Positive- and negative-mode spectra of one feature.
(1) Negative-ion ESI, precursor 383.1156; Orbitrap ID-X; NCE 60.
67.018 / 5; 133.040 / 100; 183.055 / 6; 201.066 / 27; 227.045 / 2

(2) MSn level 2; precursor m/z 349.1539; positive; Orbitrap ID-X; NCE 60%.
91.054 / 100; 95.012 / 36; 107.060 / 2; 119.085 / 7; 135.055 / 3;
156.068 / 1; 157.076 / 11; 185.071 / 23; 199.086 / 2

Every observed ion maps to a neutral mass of 348.1462 from 383.1156 as [M+Cl]-, 348.1466 from 349.1539 as [M+H]+.
1. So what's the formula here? C21H20N2O3
2. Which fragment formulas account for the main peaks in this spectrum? from the [M+H]+ precursor, 185.071 C11H9N2O+, 157.076 C10H9N2+, 119.085 C9H11+, 95.012 C5H3O2+, 91.054 C7H7+
3. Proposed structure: CCC(C(=O)Nc1ccccc1NC(=O)c1ccco1)c1ccccc1
4. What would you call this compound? N-{2-[(2-phenylbutanoyl)amino]phenyl}-2-furamide
